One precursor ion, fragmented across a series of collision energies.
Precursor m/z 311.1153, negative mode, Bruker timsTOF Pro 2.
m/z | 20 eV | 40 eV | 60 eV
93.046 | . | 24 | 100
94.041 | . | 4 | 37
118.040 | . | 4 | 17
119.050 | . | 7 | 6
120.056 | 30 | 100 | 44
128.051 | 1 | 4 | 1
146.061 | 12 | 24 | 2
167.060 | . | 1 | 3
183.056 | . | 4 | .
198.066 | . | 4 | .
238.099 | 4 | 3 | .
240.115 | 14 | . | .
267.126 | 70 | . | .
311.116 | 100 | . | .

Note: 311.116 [C16H15N4O3-] is the top peak at low CE, replaced by 93.046 [C5H5N2-] once the energy is high.
adduct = [M-H]-
fragments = 267.126 C15H15N4O-, 146.061 C9H8NO-, 120.056 C6H6N3-, 118.040 C6H4N3-, 94.041 C4H4N3-, 93.046 C5H5N2-
formula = C16H16N4O3
smiles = O=C(O)c1cccc(C(=O)N2CCN(c3cnccn3)CC2)c1
name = 3-[4-(pyrazin-2-yl)piperazine-1-carbonyl]benzoic acid
